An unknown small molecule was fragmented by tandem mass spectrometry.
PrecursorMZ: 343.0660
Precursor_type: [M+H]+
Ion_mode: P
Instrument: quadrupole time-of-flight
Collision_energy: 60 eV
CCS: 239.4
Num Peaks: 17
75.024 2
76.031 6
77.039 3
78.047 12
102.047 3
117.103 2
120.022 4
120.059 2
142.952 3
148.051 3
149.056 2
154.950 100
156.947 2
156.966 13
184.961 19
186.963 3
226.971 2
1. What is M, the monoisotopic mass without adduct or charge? 342.0579
2. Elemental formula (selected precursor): C14H20BrN2O3+
3. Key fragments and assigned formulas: 184.961 C7H6BrO+; 156.966 C6H6Br+; 154.950 C6H4Br+; 148.051 C9H8O2+; 102.047 C8H6+; 78.047 C6H6+; 77.039 C6H5+; 76.031 C6H4+
4. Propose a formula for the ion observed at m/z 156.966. C6H6Br+
5. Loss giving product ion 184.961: C7H14N2O2
6. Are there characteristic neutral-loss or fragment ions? 77.039 = phenyl
7. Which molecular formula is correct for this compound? C14H19BrN2O3
8. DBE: 6
9. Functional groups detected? amide, benzene ring, aryl bromide
10. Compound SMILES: c1(Br)cccc(OCCC(=O)NCC(=O)NC(C)C)c1
